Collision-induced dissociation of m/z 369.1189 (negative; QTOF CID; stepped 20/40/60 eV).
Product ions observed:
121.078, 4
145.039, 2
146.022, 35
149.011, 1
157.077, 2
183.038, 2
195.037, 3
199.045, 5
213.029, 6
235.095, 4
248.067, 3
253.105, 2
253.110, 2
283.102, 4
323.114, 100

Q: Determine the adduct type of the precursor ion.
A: [M+HCOO]-
Q: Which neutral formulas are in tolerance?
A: C11H17N8O2P (-1.6 ppm), C7H17ClF4N8 (+1.9 ppm), C15H15F3N4O (+2.8 ppm), C20H20O2S (+7.1 ppm); 53 CHNOPSFCl formulas within 10 ppm
Q: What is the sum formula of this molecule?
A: C15H15F3N4O
Q: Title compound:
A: 3-[4-(1H-pyrazol-5-yl)piperidine-1-carbonyl]-4-(trifluoromethyl)pyridine
Q: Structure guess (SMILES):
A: O=C(c1cnccc1C(F)(F)F)N1CCC(c2ccn[nH]2)CC1
